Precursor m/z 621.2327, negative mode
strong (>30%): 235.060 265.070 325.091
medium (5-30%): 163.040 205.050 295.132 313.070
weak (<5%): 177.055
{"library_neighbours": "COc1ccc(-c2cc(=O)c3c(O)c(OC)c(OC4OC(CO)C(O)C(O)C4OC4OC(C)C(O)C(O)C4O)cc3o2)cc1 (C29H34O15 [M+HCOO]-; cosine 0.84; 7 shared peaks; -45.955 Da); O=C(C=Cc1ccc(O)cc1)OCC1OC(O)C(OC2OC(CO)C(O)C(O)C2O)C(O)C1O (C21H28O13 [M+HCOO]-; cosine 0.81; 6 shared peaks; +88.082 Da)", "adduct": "[M-H]-", "candidate_formulas": "C30H34N6O9 (+2.0 ppm), C41H35ClN2O2 (+2.0 ppm), C34H38O11 (-2.3 ppm), C16H42F3N10O6PS2 (-3.2 ppm); 385 CHNOPSFCl formulas within 5 ppm", "formula": "C34H38O11", "precursor_ion": "C34H37O11-", "fragments": "325.091 C15H17O8-, 313.070 C17H13O6-, 295.132 C19H19O3-, 265.070 C13H13O6-, 235.060 C12H11O5-, 205.050 C11H9O4-, 177.055 C10H9O3-, 163.040 C9H7O3-", "groups": "ester, ketone, phenol, alcohol, glycoside, benzene ring", "smiles": "O=C(CCc1ccc(O)cc1)CC(CCc1ccc(O)cc1)OC1OC(COC(=O)C=Cc2ccc(O)cc2)C(O)C(O)C1O", "instrument": "Orbitrap ID-X", "collision_energy": "NCE 20%"}
